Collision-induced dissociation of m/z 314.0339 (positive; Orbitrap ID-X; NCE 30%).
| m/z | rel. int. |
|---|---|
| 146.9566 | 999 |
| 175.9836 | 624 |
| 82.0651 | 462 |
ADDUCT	[M+H]+
FORMULA	C13H15NO2S3
FRAGMENTS	175.9836 C5H6NO2S2+; 146.9566 C4H3O2S2+; 82.0651 C5H8N+
RDBE	7
SMILES	O=S(=O)(c1cccs1)N1CCC(c2cccs2)CC1
